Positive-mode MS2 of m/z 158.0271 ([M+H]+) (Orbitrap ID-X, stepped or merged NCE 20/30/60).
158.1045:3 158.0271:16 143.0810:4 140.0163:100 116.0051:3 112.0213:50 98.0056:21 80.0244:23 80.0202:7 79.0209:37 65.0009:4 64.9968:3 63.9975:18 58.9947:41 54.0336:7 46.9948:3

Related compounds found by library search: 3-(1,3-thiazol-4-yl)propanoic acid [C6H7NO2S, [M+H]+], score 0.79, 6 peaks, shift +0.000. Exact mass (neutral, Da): 157.0197. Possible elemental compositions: C6H7NO2S (+0.5 ppm), C4HF2N5 (-1.1 ppm). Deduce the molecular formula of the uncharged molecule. C6H7NO2S. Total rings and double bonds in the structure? 4. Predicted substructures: carboxylic acid, thiazole. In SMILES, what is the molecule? C(Cc1nccs1)C(=O)O. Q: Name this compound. 3-(2-Thiazolyl)propionic acid.
